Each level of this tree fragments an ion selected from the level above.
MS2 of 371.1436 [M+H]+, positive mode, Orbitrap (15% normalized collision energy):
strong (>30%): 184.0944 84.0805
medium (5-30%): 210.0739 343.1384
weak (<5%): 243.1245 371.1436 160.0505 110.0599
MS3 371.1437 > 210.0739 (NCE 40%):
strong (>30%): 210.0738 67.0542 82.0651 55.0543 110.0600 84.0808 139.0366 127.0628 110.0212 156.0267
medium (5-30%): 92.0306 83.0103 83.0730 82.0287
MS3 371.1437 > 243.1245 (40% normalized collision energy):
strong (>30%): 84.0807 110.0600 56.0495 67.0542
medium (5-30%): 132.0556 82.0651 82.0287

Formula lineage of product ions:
C15H18F3N6O2+ -(C7H7N5)-> C8H11F3NO2+
{"formula": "C15H17F3N6O2", "smiles": "C1CCN(C(=O)Nc2ccc(-n3cnnn3)cc2)CC1OCC(F)(F)F"}
